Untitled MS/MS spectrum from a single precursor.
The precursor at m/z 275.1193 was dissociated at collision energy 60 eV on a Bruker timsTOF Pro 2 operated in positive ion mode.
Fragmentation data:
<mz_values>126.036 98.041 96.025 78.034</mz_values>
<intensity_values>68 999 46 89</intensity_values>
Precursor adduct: [M+H]+. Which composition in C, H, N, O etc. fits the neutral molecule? C15H15FN2O2. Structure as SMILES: CCc1ccc(NC(=O)Cn2cc(F)ccc2=O)cc1.
